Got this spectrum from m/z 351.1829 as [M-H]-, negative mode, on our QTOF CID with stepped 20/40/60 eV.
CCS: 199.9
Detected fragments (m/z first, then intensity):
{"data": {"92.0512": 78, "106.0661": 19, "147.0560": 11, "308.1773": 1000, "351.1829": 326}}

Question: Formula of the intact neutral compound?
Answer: C20H24N4O2
Question: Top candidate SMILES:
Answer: c1ccc(C)cc1N1CCN(C(=O)c2ccc(NC(N)=O)cc2)CC1C
